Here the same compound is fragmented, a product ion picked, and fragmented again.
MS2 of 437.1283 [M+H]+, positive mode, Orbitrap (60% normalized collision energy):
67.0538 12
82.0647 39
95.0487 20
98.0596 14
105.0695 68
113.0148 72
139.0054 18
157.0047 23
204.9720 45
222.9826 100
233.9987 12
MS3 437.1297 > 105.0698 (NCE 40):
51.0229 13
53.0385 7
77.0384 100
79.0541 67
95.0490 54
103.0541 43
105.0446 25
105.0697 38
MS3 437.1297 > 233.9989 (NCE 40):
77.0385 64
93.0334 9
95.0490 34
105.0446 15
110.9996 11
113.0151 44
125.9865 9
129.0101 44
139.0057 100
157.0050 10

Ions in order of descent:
C21H26ClN2O4S+ -(C13H17ClN2O4S)-> C8H9+
C21H26ClN2O4S+ -(C13H17NO)-> C8H9ClNO3S+
Composition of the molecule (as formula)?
C21H25ClN2O4S
So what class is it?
Benzenoids / Benzene and substituted derivatives
Give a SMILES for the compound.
COc1ccc(Cl)cc1S(=O)(=O)N1CCC(C(=O)NCCc2ccccc2)CC1
